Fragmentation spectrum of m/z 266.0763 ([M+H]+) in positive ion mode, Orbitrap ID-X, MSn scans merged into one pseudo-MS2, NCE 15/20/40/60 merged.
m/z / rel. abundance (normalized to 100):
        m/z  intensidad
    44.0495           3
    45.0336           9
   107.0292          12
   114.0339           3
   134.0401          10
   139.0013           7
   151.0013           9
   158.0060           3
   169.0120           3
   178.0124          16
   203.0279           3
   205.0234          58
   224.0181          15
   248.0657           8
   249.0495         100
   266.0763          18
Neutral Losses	H3N (ammonia) to 249.0495
Formula	C12H12FN3OS
Name	N-(2-Aminoethyl)-5-(3-fluorophenyl)-1,3-thiazole-4-carboxamide
Smiles	NCCNC(=O)c1ncsc1-c1cccc(F)c1
